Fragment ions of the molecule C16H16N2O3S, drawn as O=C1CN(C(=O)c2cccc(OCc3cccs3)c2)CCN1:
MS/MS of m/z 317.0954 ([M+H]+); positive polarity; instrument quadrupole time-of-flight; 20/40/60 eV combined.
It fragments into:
260.0744 [4]
217.0321 [5]
190.0331 [35]
163.0631 [3]
162.0383 [20]
148.0223 [19]
135.0681 [2]
121.0284 [3]
109.0111 [6]
99.0074 [5]
97.0113 [100]
Ion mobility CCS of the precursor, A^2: 173.2
